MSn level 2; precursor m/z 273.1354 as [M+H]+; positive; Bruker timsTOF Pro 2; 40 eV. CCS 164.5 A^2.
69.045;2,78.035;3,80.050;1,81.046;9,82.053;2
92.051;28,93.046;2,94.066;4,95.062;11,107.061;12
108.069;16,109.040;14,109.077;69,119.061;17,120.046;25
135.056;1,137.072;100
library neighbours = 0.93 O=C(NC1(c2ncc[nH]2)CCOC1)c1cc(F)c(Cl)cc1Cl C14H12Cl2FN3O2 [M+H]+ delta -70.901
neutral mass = 272.1273
formula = C14H16N4O2
groups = amide; pyridine; imidazole
smiles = Cc1cnccc1C(=O)NC1(c2ncc[nH]2)CCOC1
